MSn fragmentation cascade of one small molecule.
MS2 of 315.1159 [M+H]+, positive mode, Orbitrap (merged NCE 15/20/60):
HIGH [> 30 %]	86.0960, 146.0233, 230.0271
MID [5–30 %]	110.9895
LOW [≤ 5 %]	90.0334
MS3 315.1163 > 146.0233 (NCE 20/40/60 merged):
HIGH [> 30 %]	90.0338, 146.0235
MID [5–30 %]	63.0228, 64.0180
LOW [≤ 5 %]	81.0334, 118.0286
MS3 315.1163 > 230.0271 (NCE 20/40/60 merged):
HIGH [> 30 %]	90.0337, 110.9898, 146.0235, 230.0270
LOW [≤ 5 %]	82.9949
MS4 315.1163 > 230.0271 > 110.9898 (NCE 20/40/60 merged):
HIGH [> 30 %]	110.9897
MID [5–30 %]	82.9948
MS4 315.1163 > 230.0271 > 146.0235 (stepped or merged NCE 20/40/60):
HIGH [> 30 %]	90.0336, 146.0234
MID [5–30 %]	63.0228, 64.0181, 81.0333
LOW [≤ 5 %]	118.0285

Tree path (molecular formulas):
C17H19N2O2S+ -(C9H15NS)-> C8H4NO2+
C17H19N2O2S+ -(C5H11N)-> C12H8NO2S+ -(C7H5NO)-> C5H3OS+
C17H19N2O2S+ -(C5H11N)-> C12H8NO2S+ -(C4H4S)-> C8H4NO2+
formula: C17H18N2O2S
smiles: O=C(Nc1ccccc1C(=O)N1CCCCC1)c1cccs1
